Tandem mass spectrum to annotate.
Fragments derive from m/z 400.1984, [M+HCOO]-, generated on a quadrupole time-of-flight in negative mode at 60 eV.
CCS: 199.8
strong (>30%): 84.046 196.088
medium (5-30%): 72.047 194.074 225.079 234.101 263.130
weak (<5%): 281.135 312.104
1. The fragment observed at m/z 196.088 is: C12H10N3-
2. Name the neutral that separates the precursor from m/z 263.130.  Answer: C4H11NO4
3. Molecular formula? C19H25N5O2
4. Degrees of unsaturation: 10
5. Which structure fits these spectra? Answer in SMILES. CNC(=O)CC1(O)CCCN(c2nc(-c3ccncc3)nc(C)c2C)C1
